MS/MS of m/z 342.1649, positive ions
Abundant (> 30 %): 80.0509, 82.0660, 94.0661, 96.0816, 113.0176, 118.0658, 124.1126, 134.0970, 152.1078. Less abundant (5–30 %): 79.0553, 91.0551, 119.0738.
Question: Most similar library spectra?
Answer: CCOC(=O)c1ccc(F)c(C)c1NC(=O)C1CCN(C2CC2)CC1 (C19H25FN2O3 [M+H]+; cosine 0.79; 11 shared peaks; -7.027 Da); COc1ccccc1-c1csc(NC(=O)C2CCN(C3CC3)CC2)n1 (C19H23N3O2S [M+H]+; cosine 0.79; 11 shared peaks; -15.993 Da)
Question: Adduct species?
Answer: [M+H]+
Question: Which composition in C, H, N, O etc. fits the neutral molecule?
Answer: C19H23N3OS
Question: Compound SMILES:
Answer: O=C(Nc1nc(Cc2ccccc2)cs1)C1CCN(C2CC2)CC1
Question: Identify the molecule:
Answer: N-(4-benzyl-1,3-thiazol-2-yl)-1-cyclopropylpiperidine-4-carboxamide
Question: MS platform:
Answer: Bruker timsTOF Pro 2
Question: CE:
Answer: 60 eV
